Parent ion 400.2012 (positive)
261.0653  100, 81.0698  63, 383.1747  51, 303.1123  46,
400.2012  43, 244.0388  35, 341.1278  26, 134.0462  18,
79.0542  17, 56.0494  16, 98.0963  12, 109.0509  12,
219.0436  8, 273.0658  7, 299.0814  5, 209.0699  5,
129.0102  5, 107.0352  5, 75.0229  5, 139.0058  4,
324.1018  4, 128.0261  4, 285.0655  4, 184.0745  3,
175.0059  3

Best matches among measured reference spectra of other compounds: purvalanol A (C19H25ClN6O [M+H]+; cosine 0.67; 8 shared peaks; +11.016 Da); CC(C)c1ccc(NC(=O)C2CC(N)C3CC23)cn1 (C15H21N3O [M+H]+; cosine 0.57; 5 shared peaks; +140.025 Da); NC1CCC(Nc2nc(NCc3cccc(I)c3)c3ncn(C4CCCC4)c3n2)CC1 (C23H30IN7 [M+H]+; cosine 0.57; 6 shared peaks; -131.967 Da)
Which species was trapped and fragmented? [M+H]+
Formula: C20H26ClN7
Which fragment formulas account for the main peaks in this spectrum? 383.1747 C20H24ClN6+; 341.1278 C17H18ClN6+; 303.1123 C14H16ClN6+; 261.0653 C11H10ClN6+; 244.0388 C11H7ClN5+; 81.0698 C6H9+; 79.0542 C6H7+; 56.0494 C3H6N+
Best-matching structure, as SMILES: CC(C)n1cnc2c(Nc3cccc(Cl)c3)nc(NC3CCCCC3N)nc21
MS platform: Orbitrap ID-X, MSn scans merged into one pseudo-MS2
CE: stepped or merged NCE 20/30/40/60
